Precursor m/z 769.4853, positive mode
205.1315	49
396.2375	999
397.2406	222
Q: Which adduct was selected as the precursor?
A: [2M+Na]+
Q: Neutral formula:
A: C20H31N5O2
Q: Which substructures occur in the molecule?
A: amide; urea; piperidine; pyrrolidine; pyrazole
Q: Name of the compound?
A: N-[(1-cyclopentyl-1H-pyrazol-3-yl)methyl]-3-(pyrrolidine-1-carbonyl)piperidine-1-carboxamide
Q: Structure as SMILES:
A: O=C(NCc1ccn(C2CCCC2)n1)N1CCCC(C(=O)N2CCCC2)C1
Q: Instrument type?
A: Bruker timsTOF Pro 2
Q: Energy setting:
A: stepped 20/40/60 eV
Q: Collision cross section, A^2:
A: 272.3
